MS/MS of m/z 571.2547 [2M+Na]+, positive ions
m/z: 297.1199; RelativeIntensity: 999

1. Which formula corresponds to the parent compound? C15H18N2O3
2. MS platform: Bruker timsTOF Pro 2
3. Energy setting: 20 eV
4. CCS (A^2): 238.7
